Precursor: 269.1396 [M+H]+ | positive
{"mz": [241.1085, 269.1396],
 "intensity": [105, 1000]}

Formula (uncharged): C15H16N4O
Elemental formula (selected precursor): C15H17N4O+
Which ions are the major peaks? 241.1085 C13H13N4O+
Translate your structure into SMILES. c1ccc2c(c1)ncn2CCc1noc(C2CCC2)n1
Instrument: Orbitrap ID-X
Which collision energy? NCE 20
